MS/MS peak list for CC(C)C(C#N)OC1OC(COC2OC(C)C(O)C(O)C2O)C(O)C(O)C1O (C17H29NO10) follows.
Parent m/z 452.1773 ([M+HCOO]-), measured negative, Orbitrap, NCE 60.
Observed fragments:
LARGE (above 30% of base peak): 44.9979 59.0135 71.0135
MEDIUM (5-30%): 55.0186 69.0342 73.0292 83.0136 85.0292 89.0241 97.0292 101.0241 113.0242 125.0241
SMALL (below 5%): 57.0342 81.0343 87.0086 95.0135 99.0085 103.0397 161.0452
